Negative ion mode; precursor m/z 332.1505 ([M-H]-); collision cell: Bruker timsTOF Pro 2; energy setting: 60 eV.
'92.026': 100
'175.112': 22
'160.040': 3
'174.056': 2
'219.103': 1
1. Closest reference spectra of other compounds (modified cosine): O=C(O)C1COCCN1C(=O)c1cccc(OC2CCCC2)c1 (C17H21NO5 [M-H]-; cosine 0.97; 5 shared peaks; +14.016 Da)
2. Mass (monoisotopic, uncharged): 333.1576
3. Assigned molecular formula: C18H23NO5
4. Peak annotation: 175.112 C12H15O-, 92.026 C6H4O-
5. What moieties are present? carboxylic acid; amide; benzene ring; morpholine
6. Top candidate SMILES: O=C(O)C1COCCN1C(=O)c1cccc(OC2CCCCC2)c1
